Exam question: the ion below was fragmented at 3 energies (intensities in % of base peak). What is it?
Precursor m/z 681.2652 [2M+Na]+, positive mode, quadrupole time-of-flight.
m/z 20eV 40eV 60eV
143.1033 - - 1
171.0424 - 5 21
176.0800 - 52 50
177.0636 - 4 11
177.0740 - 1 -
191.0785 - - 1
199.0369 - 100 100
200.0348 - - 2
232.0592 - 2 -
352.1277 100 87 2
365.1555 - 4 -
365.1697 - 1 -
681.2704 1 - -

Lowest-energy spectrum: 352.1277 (C17H19N3NaO4+) on top. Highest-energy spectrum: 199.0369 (C10H8NaO3+) on top.
Fragment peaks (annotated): 352.1277 C17H19N3NaO4+; 199.0369 C10H8NaO3+; 176.0800 C7H11N3NaO+; 171.0424 C9H8NaO2+
Predicted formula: C17H19N3O4
Q: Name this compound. 2-(2,3-dihydro-1-benzofuran-5-yl)-2-[(3-propyl-1H-pyrazol-5-yl)formamido]acetic acid
Translate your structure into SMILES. CCCc1cc(C(=O)NC(C(=O)O)c2ccc3c(c2)CCO3)[nH]n1
